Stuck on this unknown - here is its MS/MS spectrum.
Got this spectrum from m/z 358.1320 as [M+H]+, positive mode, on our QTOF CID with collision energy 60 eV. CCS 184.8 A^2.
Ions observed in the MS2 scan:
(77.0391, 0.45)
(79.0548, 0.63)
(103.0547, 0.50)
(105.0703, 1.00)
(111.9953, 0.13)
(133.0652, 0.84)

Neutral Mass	357.1244
Fragments	133.0652 C9H9O+; 105.0703 C8H9+; 103.0547 C8H7+; 79.0548 C6H7+; 77.0391 C6H5+
Formula	C19H20ClN3O2
Smiles	CCc1ccc(C(=O)N2CCN(C(=O)c3ccc(Cl)cn3)CC2)cc1
